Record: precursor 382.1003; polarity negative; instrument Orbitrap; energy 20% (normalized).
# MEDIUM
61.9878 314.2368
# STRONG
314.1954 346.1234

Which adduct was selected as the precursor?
[M+Cl]-
Which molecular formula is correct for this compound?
C17H21N3O3S
Can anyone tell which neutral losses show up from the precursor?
ClH (hydrogen chloride) to 346.1234
Report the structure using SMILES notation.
Cn1cc(S(=O)(=O)N2CCCCC2)cc1C(=O)Nc1ccccc1
Name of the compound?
1-METHYL-N-PHENYL-4-(PIPERIDINE-1-SULFONYL)-1H-PYRROLE-2-CARBOXAMIDE
